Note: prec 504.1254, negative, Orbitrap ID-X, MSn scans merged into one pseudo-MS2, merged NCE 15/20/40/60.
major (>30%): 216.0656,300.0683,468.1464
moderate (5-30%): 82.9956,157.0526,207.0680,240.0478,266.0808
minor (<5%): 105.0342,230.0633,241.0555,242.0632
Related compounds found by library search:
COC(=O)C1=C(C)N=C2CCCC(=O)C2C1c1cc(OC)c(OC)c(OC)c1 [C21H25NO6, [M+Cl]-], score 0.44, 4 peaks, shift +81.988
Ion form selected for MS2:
[M+Cl]-
What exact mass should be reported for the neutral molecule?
469.1559
Which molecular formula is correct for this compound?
C25H27NO6S
What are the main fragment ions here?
468.1464 C25H26NO6S-; 240.0478 C14H10NOS-; 216.0656 C12H10NO3-; 82.9956 C4H3S-
What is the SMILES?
COC(=O)C1=C(C)NC2=C(C(=O)CC(c3cccs3)C2)C1c1ccc(OC)c(OC)c1OC
